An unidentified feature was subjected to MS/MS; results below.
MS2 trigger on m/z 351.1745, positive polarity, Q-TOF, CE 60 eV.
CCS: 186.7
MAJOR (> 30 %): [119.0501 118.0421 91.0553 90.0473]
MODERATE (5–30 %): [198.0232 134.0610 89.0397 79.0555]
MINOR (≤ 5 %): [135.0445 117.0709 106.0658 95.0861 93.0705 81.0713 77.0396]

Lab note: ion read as [M+H]+, so M = 351.1745 - 1.0073 = 350.1672 Da.
Exam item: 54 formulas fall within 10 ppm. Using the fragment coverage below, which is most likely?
C18H24ClFN4 -0.4 ppm, 100%
C16H20F2N6O +1.6 ppm, 100%
C18H26N2O3S +2.3 ppm, 100%
The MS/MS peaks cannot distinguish C18H26N2O3S from C18H24ClFN4. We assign C18H26N2O3S (+2.3 ppm error, RDBE 7).
Diagnostic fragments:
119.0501 C8H7O+, loss of C10H20N2O2S
118.0421 C8H6O+, loss of C10H21N2O2S
91.0553 C7H7+, loss of C11H20N2O3S; benzyl/tropylium
90.0473 C7H6+, loss of C11H21N2O3S
89.0397 C7H5+, loss of C11H22N2O3S
Substructure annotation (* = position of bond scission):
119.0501 *Cc1cccc(C(*)=O)c1
118.0421 *Cc1cccc(C(*)=O)c1
91.0553 *Cc1cccc(*)c1
90.0473 *Cc1cccc(*)c1
Identified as NS(=O)(=O)Cc1cccc(C(=O)N2CCCC2C2CCCCC2)c1 (molecular formula C18H26N2O3S).
